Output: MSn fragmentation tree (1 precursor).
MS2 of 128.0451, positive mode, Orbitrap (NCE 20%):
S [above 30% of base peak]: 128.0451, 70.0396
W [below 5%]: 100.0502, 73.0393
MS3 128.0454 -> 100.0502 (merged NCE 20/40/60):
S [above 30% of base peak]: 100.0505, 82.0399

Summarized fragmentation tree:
C4H6N3O2+ -(CO)-> C3H6N3O+
Adduct: [M+H]+
Formula: C4H5N3O2
Smiles: C(C(=O)O)n1cncn1
Name: Azole-TP 1,2,4 triazole acetic acid
